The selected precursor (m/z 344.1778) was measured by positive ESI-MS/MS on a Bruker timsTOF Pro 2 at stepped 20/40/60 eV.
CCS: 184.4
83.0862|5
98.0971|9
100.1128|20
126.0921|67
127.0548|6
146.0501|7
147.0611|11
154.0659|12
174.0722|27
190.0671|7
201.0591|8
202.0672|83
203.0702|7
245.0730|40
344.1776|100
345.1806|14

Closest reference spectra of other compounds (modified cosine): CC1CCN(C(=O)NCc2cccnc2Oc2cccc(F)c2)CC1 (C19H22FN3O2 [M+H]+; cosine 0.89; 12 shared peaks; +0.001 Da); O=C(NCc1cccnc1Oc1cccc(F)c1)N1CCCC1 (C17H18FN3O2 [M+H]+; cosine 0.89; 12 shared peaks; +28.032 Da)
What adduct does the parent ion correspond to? [M+H]+
Neutral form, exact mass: 343.1696
Formula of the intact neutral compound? C19H22FN3O2
In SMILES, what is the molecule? CC1CCCCN1C(=O)NCc1cccnc1Oc1cccc(F)c1
